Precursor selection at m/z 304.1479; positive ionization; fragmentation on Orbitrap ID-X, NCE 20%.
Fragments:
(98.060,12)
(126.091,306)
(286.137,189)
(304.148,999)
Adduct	[M+H]+
Candidate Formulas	C16H21N3OS (+0.3 ppm), C8H23ClFN7S (-0.7 ppm), C12H24ClF2NO3 (-2.2 ppm); 12 CHNOPSFCl formulas within 5 ppm
Formula	C16H21N3OS
Fragments	286.137 C16H20N3S+; 126.091 C7H12NO+
Neutral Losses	H2O (water) to 286.137
Smiles	C1CCC(=O)N1CCCNc1nc2c(CC)cccc2s1
